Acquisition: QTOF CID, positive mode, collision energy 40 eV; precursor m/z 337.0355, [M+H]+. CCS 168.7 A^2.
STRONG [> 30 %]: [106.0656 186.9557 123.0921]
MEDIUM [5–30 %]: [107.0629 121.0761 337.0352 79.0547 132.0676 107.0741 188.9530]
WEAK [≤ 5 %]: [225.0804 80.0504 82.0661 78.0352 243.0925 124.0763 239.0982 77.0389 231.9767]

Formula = C15H14BrFN2O
Smiles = CC(NC(=O)Cc1ccc(F)cc1Br)c1cccnc1
